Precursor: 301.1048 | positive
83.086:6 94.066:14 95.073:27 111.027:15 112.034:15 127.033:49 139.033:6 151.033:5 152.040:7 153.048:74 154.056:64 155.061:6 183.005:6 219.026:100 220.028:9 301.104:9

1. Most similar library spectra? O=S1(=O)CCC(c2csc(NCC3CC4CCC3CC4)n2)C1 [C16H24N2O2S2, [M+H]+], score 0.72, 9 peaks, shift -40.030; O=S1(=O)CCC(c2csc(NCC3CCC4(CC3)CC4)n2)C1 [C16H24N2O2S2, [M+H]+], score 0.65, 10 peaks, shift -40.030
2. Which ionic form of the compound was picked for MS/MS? [M+H]+
3. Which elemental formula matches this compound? C13H20N2O2S2
4. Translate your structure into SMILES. O=S1(=O)CCC(c2csc(NC3CCCCC3)n2)C1
5. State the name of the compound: 3-[2-(cyclohexylamino)-1,3-thiazol-4-yl]-1lambda6-thiolane-1,1-dione
6. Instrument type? Bruker timsTOF Pro 2
7. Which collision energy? 40 eV
8. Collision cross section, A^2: 171.2
